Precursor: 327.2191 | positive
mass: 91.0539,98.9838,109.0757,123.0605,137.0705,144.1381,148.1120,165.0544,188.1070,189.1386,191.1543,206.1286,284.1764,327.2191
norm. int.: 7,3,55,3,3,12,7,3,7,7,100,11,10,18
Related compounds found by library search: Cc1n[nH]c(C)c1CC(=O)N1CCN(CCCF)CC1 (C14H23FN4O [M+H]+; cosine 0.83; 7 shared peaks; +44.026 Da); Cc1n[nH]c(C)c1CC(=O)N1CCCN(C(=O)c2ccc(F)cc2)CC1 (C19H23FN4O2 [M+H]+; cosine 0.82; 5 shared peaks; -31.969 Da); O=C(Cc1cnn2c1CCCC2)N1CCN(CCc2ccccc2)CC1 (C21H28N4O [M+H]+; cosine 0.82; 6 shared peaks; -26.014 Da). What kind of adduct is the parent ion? [M+H]+. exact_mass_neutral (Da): 326.2107. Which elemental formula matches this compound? C19H26N4O. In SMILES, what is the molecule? Cc1cccc(N2CCN(C(=O)Cc3c(C)n[nH]c3C)CC2)c1C. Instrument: Orbitrap ID-X. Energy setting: 30% (normalized).
